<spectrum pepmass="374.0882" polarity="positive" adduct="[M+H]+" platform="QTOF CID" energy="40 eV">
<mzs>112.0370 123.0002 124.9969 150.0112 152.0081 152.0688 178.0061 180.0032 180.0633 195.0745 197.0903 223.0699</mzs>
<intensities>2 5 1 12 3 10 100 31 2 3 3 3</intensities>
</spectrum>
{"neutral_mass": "373.0805", "formula": "C16H15ClF3N3O2", "smiles": "O=C(NC1CCCN(CC(F)(F)F)C1=O)c1cc2cc(Cl)ccc2[nH]1"}
